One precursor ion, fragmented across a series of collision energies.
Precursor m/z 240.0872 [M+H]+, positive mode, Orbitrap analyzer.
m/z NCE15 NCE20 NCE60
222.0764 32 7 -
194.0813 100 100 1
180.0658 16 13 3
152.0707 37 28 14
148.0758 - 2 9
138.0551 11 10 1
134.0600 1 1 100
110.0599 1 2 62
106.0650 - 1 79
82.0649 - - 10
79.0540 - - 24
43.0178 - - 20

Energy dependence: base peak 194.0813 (C10H12NO3+) at low CE -> 134.0600 (C8H8NO+) at high CE.
1. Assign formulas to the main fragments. 222.0764 C11H12NO4+; 194.0813 C10H12NO3+; 180.0658 C9H10NO3+; 152.0707 C8H10NO2+; 138.0551 C7H8NO2+; 134.0600 C8H8NO+; 110.0599 C6H8NO+; 106.0650 C7H8N+
2. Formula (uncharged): C11H13NO5
3. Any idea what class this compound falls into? Carbonyl compounds
4. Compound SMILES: CC(=O)c1[nH]cc(CCC(=O)O)c1CC(=O)O
